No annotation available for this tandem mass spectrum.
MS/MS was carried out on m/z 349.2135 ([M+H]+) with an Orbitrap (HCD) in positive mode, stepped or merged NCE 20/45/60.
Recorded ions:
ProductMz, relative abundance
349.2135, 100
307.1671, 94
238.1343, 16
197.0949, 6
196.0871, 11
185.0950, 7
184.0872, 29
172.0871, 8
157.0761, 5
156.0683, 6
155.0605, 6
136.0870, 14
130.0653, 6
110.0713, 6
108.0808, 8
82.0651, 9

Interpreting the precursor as [M+H]+ gives M = 349.2135 - 1.0073, i.e. 348.2062 Da.
Got 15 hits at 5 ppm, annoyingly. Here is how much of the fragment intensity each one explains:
C20H24N6 -0.1 ppm, 100%
C12H25F5N6 +0.4 ppm, 51%
C16H29FN2O5 +0.5 ppm, 48%
C17H33FN2S2 -2.0 ppm, 48%
C17H25FN6O -3.3 ppm, 48%
C20H24N6 is favoured by the fragmentation data (-0.1 ppm; RDBE 12).
Annotated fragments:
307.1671 C17H19N6+, loss of propene (C3H6)
238.1343 C15H16N3+, loss of C5H9N3
196.0871 C12H10N3+, loss of C8H15N3
185.0950 C11H11N3+, loss of C9H14N3
184.0872 C11H10N3+, loss of C9H15N3
172.0871 C10H10N3+, loss of C10H15N3
156.0683 C10H8N2+, loss of C10H17N4
136.0870 C7H10N3+, loss of C13H15N3
82.0651 C5H8N+, loss of C15H17N5
Observed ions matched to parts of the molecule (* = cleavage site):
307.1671 *n1cnnc1C1CCN(c2ccnc(-c3ccccc3)n2)CC1
238.1343 *C1CCN(c2ccnc(-c3ccccc3)n2)CC1
172.0871 *N(*)c1ccnc(-c2ccccc2)n1
156.0683 *c1ccnc(-c2ccccc2)n1
Hence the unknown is c1cc(N2CCC(c3nncn3C(C)C)CC2)nc(-c2ccccc2)n1, corresponding to C20H24N6.
